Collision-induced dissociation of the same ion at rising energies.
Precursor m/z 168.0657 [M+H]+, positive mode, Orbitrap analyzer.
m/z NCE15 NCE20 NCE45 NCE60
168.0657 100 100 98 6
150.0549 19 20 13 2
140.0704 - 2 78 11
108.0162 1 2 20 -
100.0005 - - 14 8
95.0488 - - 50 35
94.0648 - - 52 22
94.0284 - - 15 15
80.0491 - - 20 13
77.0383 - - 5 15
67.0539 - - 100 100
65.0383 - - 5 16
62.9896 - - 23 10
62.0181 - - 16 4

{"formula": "C8H9NO3", "smiles": "CCc1c[nH]c(=O)c(C(=O)O)c1"}
